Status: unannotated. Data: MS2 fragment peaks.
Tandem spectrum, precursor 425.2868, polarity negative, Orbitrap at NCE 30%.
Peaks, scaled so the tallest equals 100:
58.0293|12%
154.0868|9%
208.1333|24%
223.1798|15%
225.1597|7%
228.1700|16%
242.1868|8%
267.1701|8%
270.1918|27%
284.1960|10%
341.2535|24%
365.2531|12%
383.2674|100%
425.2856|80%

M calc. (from [M-H]-): 425.2868 + 1.0073 = 426.2941 Da
Within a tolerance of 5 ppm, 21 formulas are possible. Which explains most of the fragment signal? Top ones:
C14H39N10O3P -0.8 ppm, 51%
C19H41F2N4O2P +1.3 ppm, 32%
C18H37F3N6O2 +2.5 ppm, 28%
C18H40F2N6OS -2.7 ppm, 30%
C20H38N6O4 -3.2 ppm, 60%
In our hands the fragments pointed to C20H38N6O4: -3.2 ppm, RDBE 5.
Consistent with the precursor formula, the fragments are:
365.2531 C19H33N4O3-, loss of CH4N2O
270.1918 C12H24N5O2-, loss of C8H13NO2
228.1700 C11H22N3O2-, loss of C9H15N3O2
223.1798 C11H21N5-, loss of C9H16NO4
208.1333 C12H18NO2-, loss of C8H19N5O2
NP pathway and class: Amino acids and Peptides / Small peptides / Tripeptides
The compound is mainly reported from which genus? Streptomyces
Top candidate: Leupeptin, C20H38N6O4, SMILES CC(=O)NC(CC(C)C)C(=O)NC(CC(C)C)C(=O)NC(C=O)CCCN=C(N)N
